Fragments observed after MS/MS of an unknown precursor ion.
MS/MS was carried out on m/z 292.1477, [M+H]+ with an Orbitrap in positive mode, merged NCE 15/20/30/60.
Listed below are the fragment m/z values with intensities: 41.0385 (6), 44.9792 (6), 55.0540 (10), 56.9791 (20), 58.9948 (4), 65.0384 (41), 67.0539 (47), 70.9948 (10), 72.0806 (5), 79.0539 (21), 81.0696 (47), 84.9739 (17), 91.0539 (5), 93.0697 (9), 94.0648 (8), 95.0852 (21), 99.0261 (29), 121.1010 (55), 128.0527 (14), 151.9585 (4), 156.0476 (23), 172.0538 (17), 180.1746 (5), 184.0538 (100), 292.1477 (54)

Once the [M+H]+ adduct is accounted for, M = 292.1477 - 1.0073 = 291.1404 Da.
Of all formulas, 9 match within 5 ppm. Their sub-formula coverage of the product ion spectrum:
C15H21N3OS -0.4 ppm, 99%
C14H23ClFNO2 +1.0 ppm, 75%
C12H22FN3O2S -4.3 ppm, 99%
C8H18FN9S +4.9 ppm, 68%
Tie-break: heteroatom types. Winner C15H21N3OS (-0.4 ppm, RDBE 7); runner-up C12H22FN3O2S needs more element kinds.
How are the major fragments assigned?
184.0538 C7H10N3OS+, loss of C8H12
121.1010 C9H13+, loss of C6H9N3OS
95.0852 C7H11+, loss of C8H11N3OS
93.0697 C7H9+, loss of C8H13N3OS
81.0696 C6H9+, loss of C9H13N3OS
79.0539 C6H7+, loss of C9H15N3OS
67.0539 C5H7+, loss of C10H15N3OS
65.0384 C5H5+, loss of C10H17N3OS
55.0540 C4H7+, loss of C11H15N3OS
Here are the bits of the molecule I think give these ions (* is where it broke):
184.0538 *CN(C(=O)c1csnn1)C1CC1
121.1010 *CCC1CC2CCC1C2
95.0852 *C1CC2CCC1C2
93.0697 *C1CC2CCC1C2
Assigned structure O=C(c1csnn1)N(CCC1CC2CCC1C2)C1CC1; molecular formula C15H21N3OS.
